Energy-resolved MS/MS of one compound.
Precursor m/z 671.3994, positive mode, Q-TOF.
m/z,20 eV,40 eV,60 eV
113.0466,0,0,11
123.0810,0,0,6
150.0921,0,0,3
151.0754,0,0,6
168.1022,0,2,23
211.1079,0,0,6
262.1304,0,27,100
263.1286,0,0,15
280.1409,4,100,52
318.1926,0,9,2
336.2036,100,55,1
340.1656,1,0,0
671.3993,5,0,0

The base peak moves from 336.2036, C16H26N5O3+, at the lowest energy to 262.1304, C12H16N5O2+, at the highest.
Q: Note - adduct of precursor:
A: [2M+H]+
Q: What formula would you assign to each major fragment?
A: 336.2036 C16H26N5O3+, 280.1409 C12H18N5O3+, 262.1304 C12H16N5O2+, 168.1022 C9H14NO2+, 113.0466 C3H5N4O+
Q: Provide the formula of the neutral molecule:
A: C16H25N5O3
Q: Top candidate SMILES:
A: CC(C)(C)n1cnc(C(=O)NC2CCC(=O)NC2C2CCCO2)n1
Q: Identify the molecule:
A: 1-tert-butyl-N-[6-oxo-2-(oxolan-2-yl)piperidin-3-yl]-1H-1,2,4-triazole-3-carboxamide
